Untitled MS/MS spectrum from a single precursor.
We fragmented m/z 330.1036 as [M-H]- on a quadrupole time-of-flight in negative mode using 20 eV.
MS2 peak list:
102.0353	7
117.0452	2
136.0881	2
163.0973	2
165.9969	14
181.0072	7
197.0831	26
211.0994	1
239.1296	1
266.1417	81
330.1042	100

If [M-H]- is correct, the neutral compound is 330.1036 + 1.0073 = 331.1109 Da.
Even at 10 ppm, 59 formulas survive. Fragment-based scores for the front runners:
C12H18FN5O3S -1.7 ppm, 80%
C15H17N5O2S +1.8 ppm, 96%
C14H21NO6S +5.8 ppm, 92%
C15H17N5O2S explains the most fragment signal, so it is taken as the formula (+1.8 ppm, 10 rings plus double bonds).
Key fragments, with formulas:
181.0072 C7H5N2O2S-, loss of C8H11N3
165.9969 C7H4NO2S-, loss of C8H12N4
102.0353 C7H4N-, loss of C8H12N4O2S
Which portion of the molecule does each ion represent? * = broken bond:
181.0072 *N(*)S(=O)(=O)c1ccccc1C#N
165.9969 *S(=O)(=O)c1ccccc1C#N
102.0353 *c1ccccc1C#N
Annotated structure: 2-{[3-(5-methyl-1H-1,2,4-triazol-3-yl)piperidin-1-yl]sulfonyl}benzonitrile (C15H17N5O2S), Cc1nc(C2CCCN(S(=O)(=O)c3ccccc3C#N)C2)n[nH]1
